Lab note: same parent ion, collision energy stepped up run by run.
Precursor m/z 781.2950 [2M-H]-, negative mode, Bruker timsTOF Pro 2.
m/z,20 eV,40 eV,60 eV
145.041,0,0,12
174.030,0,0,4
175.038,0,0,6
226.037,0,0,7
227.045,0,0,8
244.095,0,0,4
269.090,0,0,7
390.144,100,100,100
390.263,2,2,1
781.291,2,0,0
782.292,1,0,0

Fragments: 390.144 C20H19F3N3O2-; 145.041 C8H5N2O-
Formula: C20H20F3N3O2
Smiles: CC(C)N(Cc1cc(O)cc(C(F)(F)F)c1)Cc1nnc(-c2ccccc2)o1
